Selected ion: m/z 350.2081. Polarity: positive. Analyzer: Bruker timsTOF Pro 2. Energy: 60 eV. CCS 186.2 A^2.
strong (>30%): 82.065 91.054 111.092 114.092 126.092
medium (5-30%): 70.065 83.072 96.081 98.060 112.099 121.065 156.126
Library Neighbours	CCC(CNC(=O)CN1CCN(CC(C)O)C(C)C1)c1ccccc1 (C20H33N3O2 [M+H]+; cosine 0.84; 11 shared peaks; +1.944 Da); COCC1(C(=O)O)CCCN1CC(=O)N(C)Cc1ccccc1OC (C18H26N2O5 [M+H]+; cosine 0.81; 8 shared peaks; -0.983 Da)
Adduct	[M+H]+
Formula	C18H27N3O4
Fragments	126.092 C7H12NO+; 114.092 C6H12NO+; 91.054 C7H7+
Smiles	CNC(=O)C1(COC)CCCN1CC(=O)NCc1ccccc1OC
Name	2-(methoxymethyl)-1-({[(2-methoxyphenyl)methyl]carbamoyl}methyl)-N-methylpyrrolidine-2-carboxamide
